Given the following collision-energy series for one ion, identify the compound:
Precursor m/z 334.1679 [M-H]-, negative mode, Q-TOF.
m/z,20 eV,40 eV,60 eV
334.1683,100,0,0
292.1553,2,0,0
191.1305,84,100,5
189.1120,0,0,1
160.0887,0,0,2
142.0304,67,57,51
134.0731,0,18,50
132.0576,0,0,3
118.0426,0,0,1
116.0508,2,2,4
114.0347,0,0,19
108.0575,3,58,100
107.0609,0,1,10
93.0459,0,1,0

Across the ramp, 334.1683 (C19H20N5O-) is the base peak at the low end and 108.0575 (C5H6N3-) at the high end.
List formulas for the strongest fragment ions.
191.1305 C10H15N4-, 142.0304 C9H4NO-, 134.0731 C7H8N3-, 114.0347 C8H4N-, 108.0575 C5H6N3-, 107.0609 C6H7N2-
What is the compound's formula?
C19H21N5O
Deduced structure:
Cc1ccc(NC2CCN(C(=O)Cc3ccc(C#N)cc3)CC2)nn1
